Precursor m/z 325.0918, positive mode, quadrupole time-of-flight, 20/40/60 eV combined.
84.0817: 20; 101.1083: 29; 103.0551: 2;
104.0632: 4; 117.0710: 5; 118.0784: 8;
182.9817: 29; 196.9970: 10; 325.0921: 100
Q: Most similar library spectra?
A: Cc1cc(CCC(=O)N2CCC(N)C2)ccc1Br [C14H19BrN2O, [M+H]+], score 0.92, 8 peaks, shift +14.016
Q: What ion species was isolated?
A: [M+H]+
Q: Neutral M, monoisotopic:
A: 324.0837
Q: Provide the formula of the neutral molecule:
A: C15H21BrN2O
Q: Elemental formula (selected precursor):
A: C15H22BrN2O+
Q: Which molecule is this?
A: 1-[3-(aminomethyl)pyrrolidin-1-yl]-3-(4-bromo-3-methylphenyl)propan-1-one
Q: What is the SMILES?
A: Cc1cc(CCC(=O)N2CCC(CN)C2)ccc1Br
